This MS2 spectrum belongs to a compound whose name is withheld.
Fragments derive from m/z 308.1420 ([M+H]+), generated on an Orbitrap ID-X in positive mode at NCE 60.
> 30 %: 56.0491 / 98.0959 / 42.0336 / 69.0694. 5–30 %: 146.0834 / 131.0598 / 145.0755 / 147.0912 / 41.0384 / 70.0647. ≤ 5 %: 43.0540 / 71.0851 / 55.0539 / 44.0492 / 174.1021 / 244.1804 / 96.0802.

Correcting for [M+H]+, the parent compound comes out at 308.1420 - 1.0073 = 307.1347 Da.
Mass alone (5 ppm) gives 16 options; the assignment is C15H21N3O2S, error -2.4 ppm, RDBE 7.
Fragments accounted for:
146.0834 C9H10N2+, loss of C6H12NO2S
98.0959 C6H12N+, loss of C9H10N2O2S
69.0694 C5H9+, loss of C10H13N3O2S
56.0491 C3H6N+, loss of C12H16N2O2S
42.0336 C2H4N+, loss of C13H18N2O2S
Hence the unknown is Cc1cc2ncn(S(=O)(=O)N3CCC(C)CC3)c2cc1C, corresponding to C15H21N3O2S.
